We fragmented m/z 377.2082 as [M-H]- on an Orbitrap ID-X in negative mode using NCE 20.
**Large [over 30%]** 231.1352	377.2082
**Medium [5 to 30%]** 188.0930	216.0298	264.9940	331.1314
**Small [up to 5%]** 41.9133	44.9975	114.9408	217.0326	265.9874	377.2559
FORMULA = C21H26N6O
SMILES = Cc1nc(NCCNC(=O)CCCc2ccccc2)cc(-n2ccnc2C)n1
